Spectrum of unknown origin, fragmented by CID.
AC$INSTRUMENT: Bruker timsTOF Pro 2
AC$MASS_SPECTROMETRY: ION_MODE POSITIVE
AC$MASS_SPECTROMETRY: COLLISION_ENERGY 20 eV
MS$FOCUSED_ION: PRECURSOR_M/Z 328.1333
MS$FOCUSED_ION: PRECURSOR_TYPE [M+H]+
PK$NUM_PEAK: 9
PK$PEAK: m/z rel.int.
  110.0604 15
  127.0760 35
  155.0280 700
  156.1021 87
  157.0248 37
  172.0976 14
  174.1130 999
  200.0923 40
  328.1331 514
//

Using [M+H]+, the arithmetic 328.1333 - 1.0073 gives 327.1260 Da for M.
Taking C14H21N3O4S from the 49 candidates at 10 ppm (+2.3 ppm error, RDBE 6).
The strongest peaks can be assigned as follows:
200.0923 C9H14NO4+, loss of C5H8N2S
174.1130 C8H16NO3+, loss of C6H6N2OS
156.1021 C8H14NO2+, loss of C6H8N2O2S
155.0280 C6H7N2OS+, loss of C8H15NO3
127.0760 C7H11O2+, loss of C7H11N3O2S
Cleavage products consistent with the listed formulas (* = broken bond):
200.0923 *C(=O)N1CCC(O)(C(=O)OCC)CC1
174.1130 *N1CCC(O)(C(=O)OCC)CC1
156.1021 *N1CCC(*)(C(=O)OCC)CC1
155.0280 *C(=O)Nc1nc(C)c(C)s1
Identified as N1(C(=O)Nc2nc(C)c(C)s2)CCC(O)(C(=O)OCC)CC1 (molecular formula C14H21N3O4S).
